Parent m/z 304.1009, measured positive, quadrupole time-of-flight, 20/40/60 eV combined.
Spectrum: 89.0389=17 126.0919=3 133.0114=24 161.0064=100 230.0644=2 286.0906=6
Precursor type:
[M+H]+
Enter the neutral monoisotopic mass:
303.0929
Parent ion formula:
C16H18NO3S+
Assign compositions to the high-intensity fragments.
286.0906 C16H16NO2S+; 161.0064 C9H5OS+; 133.0114 C8H5S+; 126.0919 C7H12NO+
Label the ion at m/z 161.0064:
C9H5OS+
Which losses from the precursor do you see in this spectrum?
H2O (water) to 286.0906
Which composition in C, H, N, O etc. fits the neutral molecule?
C16H17NO3S
RDBE:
9
Which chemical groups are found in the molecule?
carboxylic acid; amide; benzene ring; thiophene
SMILES:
CC(CN(C(=O)c1cc2ccccc2s1)C1CC1)C(=O)O
